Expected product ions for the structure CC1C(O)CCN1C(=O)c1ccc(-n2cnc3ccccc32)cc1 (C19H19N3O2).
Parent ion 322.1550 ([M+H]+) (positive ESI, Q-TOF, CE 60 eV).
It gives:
>30% at m/z 193.0767, 194.0845.
5-30% at m/z 208.1001.
<5% at m/z 92.0502, 166.0660, 192.0689, 207.0923, 220.0877, 221.1080, 223.0872, 250.0979, 264.1132.
CCS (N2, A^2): 187.2
